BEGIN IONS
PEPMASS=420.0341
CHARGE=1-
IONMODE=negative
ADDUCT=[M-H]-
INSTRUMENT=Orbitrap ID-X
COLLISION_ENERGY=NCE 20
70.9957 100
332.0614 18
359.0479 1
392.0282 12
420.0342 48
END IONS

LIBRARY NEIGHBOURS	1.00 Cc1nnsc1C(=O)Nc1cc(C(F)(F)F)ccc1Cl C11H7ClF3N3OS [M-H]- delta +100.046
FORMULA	C15H9F6N5OS
CLASS	Benzenoids > Benzene and substituted derivatives > Anilides
GROUPS	amide, benzene ring, pyrazole, trifluoromethyl
SMILES	Cc1nnsc1C(=O)Nc1ccc(-n2nc(C(F)(F)F)cc2C(F)(F)F)cc1
